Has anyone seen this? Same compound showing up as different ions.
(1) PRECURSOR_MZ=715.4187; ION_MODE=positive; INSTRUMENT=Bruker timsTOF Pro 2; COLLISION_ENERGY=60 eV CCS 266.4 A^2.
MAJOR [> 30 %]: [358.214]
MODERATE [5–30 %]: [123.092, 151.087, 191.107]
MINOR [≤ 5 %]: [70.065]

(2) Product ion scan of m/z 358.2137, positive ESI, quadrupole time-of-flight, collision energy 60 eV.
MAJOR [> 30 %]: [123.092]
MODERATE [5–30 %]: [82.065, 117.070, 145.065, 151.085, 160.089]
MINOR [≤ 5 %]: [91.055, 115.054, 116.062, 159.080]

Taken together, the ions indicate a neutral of 357.2057 from 715.4187 as [2M+H]+; 357.2064 from 358.2137 as [M+H]+.
Molecular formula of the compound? C20H27N3O3. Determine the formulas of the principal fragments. from the [2M+H]+ precursor, 358.214 C20H28N3O3+, 191.107 C12H15O2+, 151.087 C8H11N2O+, 123.092 C7H11N2+. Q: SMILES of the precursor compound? COc1ccc(C2CCCN2C(=O)Cc2c(C)nn(C)c2C)cc1OC.
